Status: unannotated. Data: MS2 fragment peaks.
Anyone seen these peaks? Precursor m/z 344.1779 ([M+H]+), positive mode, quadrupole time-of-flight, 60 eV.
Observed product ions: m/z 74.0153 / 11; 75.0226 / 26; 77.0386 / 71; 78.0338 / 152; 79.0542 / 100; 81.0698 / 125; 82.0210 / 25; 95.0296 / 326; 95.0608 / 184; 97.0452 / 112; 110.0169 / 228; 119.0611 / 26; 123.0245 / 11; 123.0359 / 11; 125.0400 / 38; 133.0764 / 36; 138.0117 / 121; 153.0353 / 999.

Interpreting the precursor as [M+H]+ gives M = 344.1779 - 1.0073, i.e. 343.1706 Da.
Of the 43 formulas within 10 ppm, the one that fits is C19H22FN3O2 (+3.0 ppm, RDBE 10).
Assigned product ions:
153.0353 C8H6FO2+, loss of C11H17N3
95.0608 C5H7N2+, loss of C14H16FNO2
95.0296 C6H4F+, loss of C13H19N3O2
81.0698 C6H9+, loss of C13H14FN3O2
78.0338 C5H4N+, loss of C14H19FN2O2
Putative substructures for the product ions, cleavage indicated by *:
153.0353 *C(=O)c1cc(F)ccc1OC
95.0608 *Nc1ccccn1
95.0296 *c1ccc(F)cc1*
81.0698 *C1CCC(*)CC1
Annotation: COc1ccc(F)cc1C(=O)NC1CCC(Nc2ccccn2)CC1, C19H22FN3O2
